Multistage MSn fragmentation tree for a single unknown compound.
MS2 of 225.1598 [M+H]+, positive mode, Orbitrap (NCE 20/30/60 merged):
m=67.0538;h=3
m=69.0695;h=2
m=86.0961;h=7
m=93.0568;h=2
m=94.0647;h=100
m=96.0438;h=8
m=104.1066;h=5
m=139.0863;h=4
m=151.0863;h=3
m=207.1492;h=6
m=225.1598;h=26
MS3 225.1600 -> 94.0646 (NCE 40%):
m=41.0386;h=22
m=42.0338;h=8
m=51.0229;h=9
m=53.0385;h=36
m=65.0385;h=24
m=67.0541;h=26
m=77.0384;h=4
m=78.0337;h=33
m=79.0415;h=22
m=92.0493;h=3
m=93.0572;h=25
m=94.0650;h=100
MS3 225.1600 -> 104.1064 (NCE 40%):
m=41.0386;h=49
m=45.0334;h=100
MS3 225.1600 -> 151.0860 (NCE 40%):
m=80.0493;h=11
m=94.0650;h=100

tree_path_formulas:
C12H21N2O2+ -(C6H13NO2)-> C6H8N+
C12H21N2O2+ -(C7H7NO)-> C5H14NO+
C12H21N2O2+ -(C4H10O)-> C8H11N2O+
- So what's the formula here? C12H20N2O2
- Elucidated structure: CC(C)C(CO)NC(=O)C(C)n1cccc1
